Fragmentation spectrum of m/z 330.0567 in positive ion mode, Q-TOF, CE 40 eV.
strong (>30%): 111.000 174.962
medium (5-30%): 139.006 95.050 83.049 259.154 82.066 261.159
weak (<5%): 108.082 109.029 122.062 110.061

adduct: [M+H-H2O]+
formula: C14H18ClNO5S
smiles: C(CNS(=O)(=O)c1ccc(Cl)cc1)(C(=O)O)C1CCOCC1
